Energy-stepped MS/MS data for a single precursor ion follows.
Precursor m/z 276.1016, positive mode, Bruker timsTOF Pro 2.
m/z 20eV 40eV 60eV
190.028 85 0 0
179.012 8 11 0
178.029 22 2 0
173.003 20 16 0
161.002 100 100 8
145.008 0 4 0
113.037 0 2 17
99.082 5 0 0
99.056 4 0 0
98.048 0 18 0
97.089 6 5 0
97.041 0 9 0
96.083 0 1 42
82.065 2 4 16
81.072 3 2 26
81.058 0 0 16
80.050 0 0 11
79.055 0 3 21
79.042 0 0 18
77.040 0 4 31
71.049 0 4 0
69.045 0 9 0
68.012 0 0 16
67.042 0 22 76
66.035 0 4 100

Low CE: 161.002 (C4H5N2O3S+) most intense. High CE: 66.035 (C4H4N+) most intense.
What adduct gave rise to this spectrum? [M+H]+
Identify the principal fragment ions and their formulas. 190.028 C5H8N3O3S+; 178.029 C4H8N3O3S+; 173.003 C5H5N2O3S+; 161.002 C4H5N2O3S+; 98.048 C4H6N2O+; 96.083 C6H10N+; 82.065 C5H8N+; 81.058 C5H7N+
Formula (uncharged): C10H17N3O4S
Putative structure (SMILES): CCC1(CNS(=O)(=O)c2c(N)noc2C)COC1
